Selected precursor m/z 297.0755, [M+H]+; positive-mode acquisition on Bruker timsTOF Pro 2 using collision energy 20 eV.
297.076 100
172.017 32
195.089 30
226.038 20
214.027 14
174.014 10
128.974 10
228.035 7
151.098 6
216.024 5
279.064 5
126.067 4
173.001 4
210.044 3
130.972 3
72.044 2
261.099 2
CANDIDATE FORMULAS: C12H13ClN4O3 (+2.0 ppm), C9H17Cl2F3N2O (+4.1 ppm), C10H9FN6O4 (+4.4 ppm); 57 CHNOPSFCl formulas within 10 ppm
FORMULA: C12H13ClN4O3
FRAGMENTS: 214.027 C9H9ClNO3+, 195.089 C8H11N4O2+, 172.017 C7H7ClNO2+, 151.098 C7H11N4+, 128.974 C5H2ClO2+
SMILES: Cc1n[nH]c(C2CN(C(=O)c3ccc(Cl)o3)CCO2)n1
